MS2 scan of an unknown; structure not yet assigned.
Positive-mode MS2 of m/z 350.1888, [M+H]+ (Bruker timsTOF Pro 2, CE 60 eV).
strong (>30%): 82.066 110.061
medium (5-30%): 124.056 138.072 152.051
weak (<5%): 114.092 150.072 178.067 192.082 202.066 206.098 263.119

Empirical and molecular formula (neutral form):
C18H24FN3O3
What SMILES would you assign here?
CN(C(=O)C1CC(=O)N(CCN2CCOCC2)C1)c1ccc(F)cc1
